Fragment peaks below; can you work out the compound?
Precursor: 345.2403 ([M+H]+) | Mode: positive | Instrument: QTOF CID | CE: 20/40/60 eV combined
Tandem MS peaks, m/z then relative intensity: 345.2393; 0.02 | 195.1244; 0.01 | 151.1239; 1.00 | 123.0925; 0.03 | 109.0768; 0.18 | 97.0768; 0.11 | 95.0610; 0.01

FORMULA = C18H28N6O
SMILES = COc1cncc(N2CCN(Cc3cn(C)nc3C(C)(C)C)CC2)n1
